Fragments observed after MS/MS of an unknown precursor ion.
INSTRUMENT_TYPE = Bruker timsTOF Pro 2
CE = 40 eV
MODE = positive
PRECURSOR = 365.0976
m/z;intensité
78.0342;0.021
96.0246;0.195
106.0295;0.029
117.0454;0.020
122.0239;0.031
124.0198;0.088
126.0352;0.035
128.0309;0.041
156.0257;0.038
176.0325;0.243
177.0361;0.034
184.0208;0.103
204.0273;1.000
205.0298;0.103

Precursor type [M+H]+; M(neutral) = 365.0976 - 1.0073 = 364.0903 Da.
Accurate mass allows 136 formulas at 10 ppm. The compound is C15H11F3N6O2 (+2.1 ppm, 12 rings plus double bonds).
Fragments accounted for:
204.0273 C8H5F3NO2+, loss of C7H7N5
184.0208 C8H4F2NO2+, loss of C7H8FN5
176.0325 C7H5F3NO+, loss of C8H7N5O
156.0257 C7H4F2NO+, loss of C8H8FN5O
128.0309 C6H4F2N+, loss of C9H8FN5O2
We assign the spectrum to N-[3-(1H-1,2,3,4-tetrazol-1-yl)phenyl]-2-(2,2,2-trifluoroethoxy)pyridine-3-carboxamide, formula C15H11F3N6O2, SMILES O=C(Nc1cccc(-n2cnnn2)c1)c1cccnc1OCC(F)(F)F.
